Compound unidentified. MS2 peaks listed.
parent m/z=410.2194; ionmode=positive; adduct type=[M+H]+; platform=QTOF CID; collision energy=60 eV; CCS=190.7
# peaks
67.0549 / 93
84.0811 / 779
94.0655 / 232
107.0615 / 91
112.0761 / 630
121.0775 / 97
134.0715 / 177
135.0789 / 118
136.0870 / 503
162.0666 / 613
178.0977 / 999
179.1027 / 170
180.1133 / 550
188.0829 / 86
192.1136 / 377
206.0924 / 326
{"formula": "C22H27N5O3", "smiles": "O=C(Nc1ccc(N2CCOCC2)nc1)C1CCN(C(=O)Nc2ccccc2)CC1"}
